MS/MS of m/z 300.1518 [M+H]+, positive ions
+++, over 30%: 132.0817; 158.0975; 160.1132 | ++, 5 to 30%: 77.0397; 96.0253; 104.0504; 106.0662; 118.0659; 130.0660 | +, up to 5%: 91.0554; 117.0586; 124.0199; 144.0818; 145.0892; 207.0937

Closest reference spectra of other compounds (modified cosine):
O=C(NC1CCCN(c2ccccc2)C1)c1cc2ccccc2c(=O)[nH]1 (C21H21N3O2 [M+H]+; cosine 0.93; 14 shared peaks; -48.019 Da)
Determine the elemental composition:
C17H18FN3O
Which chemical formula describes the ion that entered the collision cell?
C17H19FN3O+
Assign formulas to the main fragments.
145.0892 C10H11N+, 124.0199 C6H3FNO+, 96.0253 C5H3FN+
Q: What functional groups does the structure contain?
amide, aniline nitrogen, benzene ring, pyridine, piperidine, aryl fluoride
Q: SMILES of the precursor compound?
O=C(NC1CCCN(c2ccccc2)C1)c1ccc(F)cn1
Instrument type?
Bruker timsTOF Pro 2
Collision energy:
40 eV
CCS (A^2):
174.3
